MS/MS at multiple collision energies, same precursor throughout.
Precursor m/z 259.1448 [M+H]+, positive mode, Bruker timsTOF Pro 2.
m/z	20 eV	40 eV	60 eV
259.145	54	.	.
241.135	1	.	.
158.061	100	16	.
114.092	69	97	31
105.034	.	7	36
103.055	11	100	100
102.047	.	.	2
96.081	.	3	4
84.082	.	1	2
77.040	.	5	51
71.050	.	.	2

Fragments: 158.061 C10H8NO+, 114.092 C6H12NO+, 77.040 C6H5+
Formula: C15H18N2O2
Smiles: C1CC(O)CCN1Cc1ncc(-c2ccccc2)o1
Name: 1-[(5-phenyl-1,3-oxazol-2-yl)methyl]piperidin-4-ol
